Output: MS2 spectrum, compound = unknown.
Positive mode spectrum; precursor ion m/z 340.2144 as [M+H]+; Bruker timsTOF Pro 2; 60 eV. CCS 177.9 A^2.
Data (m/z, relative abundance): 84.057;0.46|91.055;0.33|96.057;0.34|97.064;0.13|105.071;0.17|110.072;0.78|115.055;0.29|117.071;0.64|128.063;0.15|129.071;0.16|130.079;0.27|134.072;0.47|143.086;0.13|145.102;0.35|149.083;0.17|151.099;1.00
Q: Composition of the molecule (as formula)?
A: C19H25N5O
Q: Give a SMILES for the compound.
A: Cc1nnc2n1CC(C(=O)NCC1(C)Cc3ccccc3C1)N(C)C2
